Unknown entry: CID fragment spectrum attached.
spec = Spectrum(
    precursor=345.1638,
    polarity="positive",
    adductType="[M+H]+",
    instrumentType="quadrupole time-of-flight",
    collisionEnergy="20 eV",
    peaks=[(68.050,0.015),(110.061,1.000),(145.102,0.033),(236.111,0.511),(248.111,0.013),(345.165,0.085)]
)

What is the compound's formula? C19H24N2O2S. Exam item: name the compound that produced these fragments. 2-{[(3,5-dimethyl-1,2-oxazol-4-yl)methyl]sulfanyl}-N-[(1-phenylcyclobutyl)methyl]acetamide. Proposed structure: Cc1noc(C)c1CSCC(=O)NCC1(c2ccccc2)CCC1.
